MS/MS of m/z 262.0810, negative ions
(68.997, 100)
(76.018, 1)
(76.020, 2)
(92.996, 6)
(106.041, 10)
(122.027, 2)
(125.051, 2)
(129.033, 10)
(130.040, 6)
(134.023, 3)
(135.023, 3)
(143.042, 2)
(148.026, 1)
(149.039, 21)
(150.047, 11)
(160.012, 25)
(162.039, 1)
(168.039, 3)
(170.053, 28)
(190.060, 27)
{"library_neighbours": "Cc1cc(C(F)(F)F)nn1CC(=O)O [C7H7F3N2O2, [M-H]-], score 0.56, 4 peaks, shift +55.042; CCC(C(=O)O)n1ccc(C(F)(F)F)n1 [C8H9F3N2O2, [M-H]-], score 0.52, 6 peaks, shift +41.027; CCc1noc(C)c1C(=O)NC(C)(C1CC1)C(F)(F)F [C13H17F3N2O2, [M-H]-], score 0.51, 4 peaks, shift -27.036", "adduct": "[M-H]-", "candidate_formulas": "C10H12F3N3O2 (+0.4 ppm), C12H16ClF2NO (-2.2 ppm), C8H17F3NO3P (-5.8 ppm), C9H17ClF3NO2 (-6.5 ppm), C10H18ClN3OS (+9.0 ppm); 18 CHNOPSFCl formulas within 10 ppm", "formula": "C10H12F3N3O2", "smiles": "Cc1cc(C(F)(F)F)nc(N(C)CCC(=O)O)n1", "instrument": "Bruker timsTOF Pro 2", "collision_energy": "60 eV", "ccs": "163.2"}
